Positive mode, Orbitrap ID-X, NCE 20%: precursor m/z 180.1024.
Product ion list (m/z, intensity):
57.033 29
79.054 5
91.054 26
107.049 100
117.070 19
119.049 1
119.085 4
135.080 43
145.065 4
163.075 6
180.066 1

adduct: [M+H]+
neutral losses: H3N (ammonia) to 163.075
formula: C10H13NO2
smiles: CCC(N)(C(=O)O)c1ccccc1
name: 2-amino-2-phenylbutanoic acid
